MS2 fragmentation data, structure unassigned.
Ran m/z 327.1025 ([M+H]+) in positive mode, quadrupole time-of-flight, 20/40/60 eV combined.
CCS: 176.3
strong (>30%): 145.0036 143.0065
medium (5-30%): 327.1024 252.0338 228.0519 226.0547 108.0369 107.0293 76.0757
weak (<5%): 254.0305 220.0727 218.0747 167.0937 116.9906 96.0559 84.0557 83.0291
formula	C14H16ClFN4O2
groups	alcohol, urea, benzene ring, pyrazole, aryl fluoride, aryl chloride
smiles	CC(CO)NC(=O)Nc1ccnn1Cc1ccc(Cl)c(F)c1
